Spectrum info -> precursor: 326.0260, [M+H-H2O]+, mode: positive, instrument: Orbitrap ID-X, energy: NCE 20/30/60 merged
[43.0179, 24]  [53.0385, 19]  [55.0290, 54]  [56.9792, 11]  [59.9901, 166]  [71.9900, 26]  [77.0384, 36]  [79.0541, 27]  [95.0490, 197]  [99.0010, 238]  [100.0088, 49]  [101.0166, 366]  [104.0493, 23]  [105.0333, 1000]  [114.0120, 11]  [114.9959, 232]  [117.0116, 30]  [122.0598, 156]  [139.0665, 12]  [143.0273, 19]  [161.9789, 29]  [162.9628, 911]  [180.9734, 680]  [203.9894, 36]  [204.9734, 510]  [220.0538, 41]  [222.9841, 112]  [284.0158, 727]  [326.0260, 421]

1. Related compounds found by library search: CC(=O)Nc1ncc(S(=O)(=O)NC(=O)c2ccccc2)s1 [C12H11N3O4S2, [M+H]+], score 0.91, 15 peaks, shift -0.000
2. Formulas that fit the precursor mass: C15H16Cl2NO2P (-0.8 ppm), C11H11FN5O3PS (-3.3 ppm), C17H11Cl2N3O (+4.0 ppm); 53 CHNOPSFCl formulas within 5 ppm
3. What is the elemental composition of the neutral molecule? C17H11Cl2N3O
